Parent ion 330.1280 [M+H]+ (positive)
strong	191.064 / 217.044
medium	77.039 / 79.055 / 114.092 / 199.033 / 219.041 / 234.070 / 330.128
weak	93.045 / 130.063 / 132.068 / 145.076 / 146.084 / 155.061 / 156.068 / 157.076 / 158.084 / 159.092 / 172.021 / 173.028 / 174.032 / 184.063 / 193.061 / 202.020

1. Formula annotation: C17H19N3O2S
2. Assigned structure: Cc1cc(-c2ncccc2NC(=O)NC2C=CC(CO)C2)cs1
3. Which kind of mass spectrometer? Bruker timsTOF Pro 2
4. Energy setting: 20/40/60 eV combined
5. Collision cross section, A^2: 181.4
